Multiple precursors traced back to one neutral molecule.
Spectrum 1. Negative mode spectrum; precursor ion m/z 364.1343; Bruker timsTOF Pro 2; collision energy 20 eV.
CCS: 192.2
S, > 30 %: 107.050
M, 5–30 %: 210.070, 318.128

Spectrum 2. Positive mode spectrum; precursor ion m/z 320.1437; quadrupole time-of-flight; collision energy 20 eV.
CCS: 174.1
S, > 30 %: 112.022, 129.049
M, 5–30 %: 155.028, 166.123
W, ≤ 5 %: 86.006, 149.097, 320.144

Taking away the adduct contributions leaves 319.1361 from 364.1343 as [M+HCOO]-; 319.1364 from 320.1437 as [M+H]+.
Which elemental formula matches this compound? C16H21N3O2S
Assign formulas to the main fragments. from the [M+H]+ precursor, 166.123 C10H16NO+, 155.028 C6H7N2OS+, 129.049 C5H9N2S+, 112.022 C5H6NS+, 86.006 C3H4NS+
SMILES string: Cc1cccc(OCC(C)NC(=O)NC(C)c2nccs2)c1
